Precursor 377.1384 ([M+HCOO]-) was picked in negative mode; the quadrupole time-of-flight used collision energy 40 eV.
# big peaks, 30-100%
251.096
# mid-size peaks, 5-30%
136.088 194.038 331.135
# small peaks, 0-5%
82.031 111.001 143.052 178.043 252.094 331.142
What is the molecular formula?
C17H21ClN4O
Resolved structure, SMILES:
CCC(NC(=O)CN1CCn2cncc2C1)c1ccc(Cl)cc1
Compound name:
N-[1-(4-chlorophenyl)propyl]-2-{5H,6H,7H,8H-imidazo[1,5-a]pyrazin-7-yl}acetamide
